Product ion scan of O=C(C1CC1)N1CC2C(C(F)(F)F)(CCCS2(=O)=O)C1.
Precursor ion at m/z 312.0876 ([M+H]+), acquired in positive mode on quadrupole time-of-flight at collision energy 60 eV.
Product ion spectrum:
strong (>30%): 110.0969 [C7H12N+] 136.0375 [C5H5F3N+] 215.0357 [C7H10F3O2S+] 244.0611 [C8H13F3NO2S+]
medium (5-30%): 68.0516 [C4H6N+] 91.0559 94.0704 109.0453 111.0621 115.0350 [C6H5F2+] 118.0473 [C5H6F2N+] 127.0360 131.0679 [C7H9F2+] 144.0265 164.0691 [C7H9F3N+] 178.0832 [C8H11F3N+]
CCS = 159.2
